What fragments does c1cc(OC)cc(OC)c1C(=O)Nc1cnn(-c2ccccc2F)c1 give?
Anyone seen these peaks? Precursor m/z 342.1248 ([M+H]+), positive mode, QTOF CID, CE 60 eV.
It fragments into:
165.055[100] | 122.037[95] | 77.039[39] | 107.013[34] | 150.031[26] | 135.044[22] | 92.026[19] | 107.049[13] | 79.018[11] | 94.042[10] | 109.065[9] | 79.054[6] | 105.034[3] | 91.054[3] | 120.021[3] | 137.060[3]
